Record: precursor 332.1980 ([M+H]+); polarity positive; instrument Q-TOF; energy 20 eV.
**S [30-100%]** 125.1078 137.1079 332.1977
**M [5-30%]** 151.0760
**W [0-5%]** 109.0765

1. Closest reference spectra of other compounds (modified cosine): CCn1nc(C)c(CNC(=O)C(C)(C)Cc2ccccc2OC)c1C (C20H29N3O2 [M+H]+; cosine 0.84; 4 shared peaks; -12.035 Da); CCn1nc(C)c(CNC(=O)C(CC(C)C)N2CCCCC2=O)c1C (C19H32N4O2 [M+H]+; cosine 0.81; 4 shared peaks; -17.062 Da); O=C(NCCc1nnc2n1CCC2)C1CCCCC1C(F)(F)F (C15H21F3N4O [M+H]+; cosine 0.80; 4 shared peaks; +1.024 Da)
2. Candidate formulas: C9H27FN7O3P (+3.1 ppm), C18H25N3O3 (+3.4 ppm), C16H22FN7 (-4.1 ppm), C11H22FN9O2 (+8.1 ppm); 24 CHNOPSFCl formulas within 10 ppm
3. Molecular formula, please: C18H25N3O3
4. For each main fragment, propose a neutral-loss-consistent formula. 151.0760 C9H11O2+, 137.1079 C8H13N2+, 125.1078 C7H13N2+
5. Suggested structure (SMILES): CCn1nc(C)c(CNC(=O)Cc2c(OC)cccc2OC)c1C
6. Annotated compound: 2-(2,6-dimethoxyphenyl)-N-[(1-ethyl-3,5-dimethyl-1H-pyrazol-4-yl)methyl]acetamide
